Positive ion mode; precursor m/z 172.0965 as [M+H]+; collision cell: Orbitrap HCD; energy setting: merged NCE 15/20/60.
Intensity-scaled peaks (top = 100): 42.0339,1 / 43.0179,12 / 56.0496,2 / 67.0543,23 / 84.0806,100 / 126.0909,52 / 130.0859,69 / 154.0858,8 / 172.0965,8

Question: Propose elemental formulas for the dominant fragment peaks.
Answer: 130.0859 C6H12NO2+, 126.0909 C7H12NO+, 84.0806 C5H10N+
Question: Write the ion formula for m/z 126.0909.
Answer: C7H12NO+
Question: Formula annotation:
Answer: C8H13NO3
Question: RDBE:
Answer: 3
Question: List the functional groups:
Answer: carboxylic acid; amide
Question: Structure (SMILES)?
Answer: CC(=O)NC1(C(=O)O)CCCC1
Question: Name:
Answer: 1-acetamidocyclopentane-1-carboxylic acid
